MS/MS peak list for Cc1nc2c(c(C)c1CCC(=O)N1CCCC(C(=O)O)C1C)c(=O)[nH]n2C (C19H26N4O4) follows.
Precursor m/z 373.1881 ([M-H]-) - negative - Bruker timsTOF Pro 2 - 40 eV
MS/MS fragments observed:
140.108 0.02
142.087 0.26
161.059 0.02
174.067 0.17
176.082 0.08
186.103 0.04
188.083 0.20
189.090 0.13
204.115 0.08
215.070 0.05
230.093 0.20
247.120 0.03
311.188 0.06
314.174 1.00
329.198 0.98
